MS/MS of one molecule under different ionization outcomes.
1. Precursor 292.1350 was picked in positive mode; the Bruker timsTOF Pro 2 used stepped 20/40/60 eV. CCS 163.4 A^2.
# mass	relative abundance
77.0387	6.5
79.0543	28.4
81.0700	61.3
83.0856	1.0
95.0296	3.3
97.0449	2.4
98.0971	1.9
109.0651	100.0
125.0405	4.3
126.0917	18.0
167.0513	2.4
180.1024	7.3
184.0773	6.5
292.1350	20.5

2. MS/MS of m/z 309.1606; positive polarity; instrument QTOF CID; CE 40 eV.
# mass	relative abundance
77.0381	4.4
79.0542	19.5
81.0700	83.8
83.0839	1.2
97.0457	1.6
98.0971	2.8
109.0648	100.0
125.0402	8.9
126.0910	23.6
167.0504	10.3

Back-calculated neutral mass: 308.1543 from 292.1350 as [M+H-NH3]+; 308.1533 from 309.1606 as [M+H]+.
Formula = C16H21FN2O3
Fragments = from the [M+H]+ precursor, 167.0504 C9H8FO2+; 126.0910 C7H12NO+; 109.0648 C7H9O+; 81.0700 C6H9+; 79.0542 C6H7+
Smiles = NC(=O)C1CCCCC1NC(=O)CCOc1ccccc1F
